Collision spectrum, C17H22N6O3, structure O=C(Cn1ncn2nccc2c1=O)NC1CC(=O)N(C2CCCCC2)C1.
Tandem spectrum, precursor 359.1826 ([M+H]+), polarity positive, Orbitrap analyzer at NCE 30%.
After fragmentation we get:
84.0444 501 C4H6NO+
149.0459 194 C6H5N4O+
166.1228 999 C10H16NO+
177.0410 253 C7H5N4O2+
183.1495 26 C10H19N2O+
194.0675 28 C7H8N5O2+
277.1049 33 C11H13N6O3+
